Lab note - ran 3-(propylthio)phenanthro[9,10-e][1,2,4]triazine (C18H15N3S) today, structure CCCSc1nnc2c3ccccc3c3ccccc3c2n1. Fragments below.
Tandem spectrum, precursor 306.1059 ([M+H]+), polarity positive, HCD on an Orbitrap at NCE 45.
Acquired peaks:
[205.0759, 28],
[206.0838, 14],
[232.0869, 3],
[264.0588, 100],
[306.1057, 4]
